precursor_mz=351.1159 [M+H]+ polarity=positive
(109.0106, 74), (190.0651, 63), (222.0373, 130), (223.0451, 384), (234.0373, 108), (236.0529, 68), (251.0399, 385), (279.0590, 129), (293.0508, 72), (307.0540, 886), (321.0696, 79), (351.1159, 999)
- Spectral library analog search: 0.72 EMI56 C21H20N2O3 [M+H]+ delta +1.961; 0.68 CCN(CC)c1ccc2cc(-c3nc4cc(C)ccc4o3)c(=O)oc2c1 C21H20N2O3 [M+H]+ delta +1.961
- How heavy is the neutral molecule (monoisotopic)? 350.1089
- Which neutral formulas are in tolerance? C20H18N2O2S (-0.8 ppm), C13H18N8S2 (-2.7 ppm), C13H20F5O3P (+4.6 ppm); 49 CHNOPSFCl formulas within 5 ppm
- Formula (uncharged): C20H18N2O2S
- Label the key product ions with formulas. 321.0696 C18H13N2O2S+, 307.0540 C17H11N2O2S+, 279.0590 C16H11N2OS+, 251.0399 C15H9NOS+, 234.0373 C15H8NS+
- How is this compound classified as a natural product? Shikimates and Phenylpropanoids / Coumarins / Simple coumarins
- Name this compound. Coumarin 6
- Annotated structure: c1(-c2nc3ccccc3s2)cc2ccc(N(CC)CC)cc2oc1=O
- Source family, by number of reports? Apiaceae
- Instrument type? Orbitrap ID-X, MSn scans merged into one pseudo-MS2
- Collision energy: stepped or merged NCE 20/40/60
